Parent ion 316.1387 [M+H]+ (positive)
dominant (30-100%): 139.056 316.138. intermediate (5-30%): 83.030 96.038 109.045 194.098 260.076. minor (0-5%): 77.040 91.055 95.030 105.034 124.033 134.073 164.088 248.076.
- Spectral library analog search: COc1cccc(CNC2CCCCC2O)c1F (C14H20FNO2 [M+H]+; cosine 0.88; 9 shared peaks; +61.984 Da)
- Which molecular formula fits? C15H22FNO3S
- Give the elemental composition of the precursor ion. C15H23FNO3S+
- Can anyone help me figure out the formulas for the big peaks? 260.076 C11H15FNO3S+, 194.098 C11H13FNO+, 139.056 C8H8FO+, 109.045 C7H6F+, 96.038 C6H5F+
- Any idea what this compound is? 4-[(2-fluoro-3-methoxyphenyl)methyl]-7,7-dimethyl-1lambda6,4-thiazepane-1,1-dione
- Structure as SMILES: COc1cccc(CN2CCC(C)(C)S(=O)(=O)CC2)c1F
- Which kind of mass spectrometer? Bruker timsTOF Pro 2
- Collision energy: stepped 20/40/60 eV
- CCS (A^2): 169.1
